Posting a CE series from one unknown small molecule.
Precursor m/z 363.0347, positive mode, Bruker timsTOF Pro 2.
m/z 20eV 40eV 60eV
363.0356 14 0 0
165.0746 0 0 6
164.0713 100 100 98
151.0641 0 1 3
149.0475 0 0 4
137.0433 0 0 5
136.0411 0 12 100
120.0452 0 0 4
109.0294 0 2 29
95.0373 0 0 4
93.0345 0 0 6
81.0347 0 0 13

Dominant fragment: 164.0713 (C9H10NO2+) at low energy, 136.0411 (C7H6NO2+) at high energy.
Adduct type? [M+H]+. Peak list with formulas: 164.0713 C9H10NO2+; 136.0411 C7H6NO2+; 109.0294 C6H5O2+; 81.0347 C5H5O+. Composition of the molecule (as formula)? C16H15BrN2O3. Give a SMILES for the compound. O=C(CNc1cccc2c1OCCO2)Nc1ccc(Br)cc1.
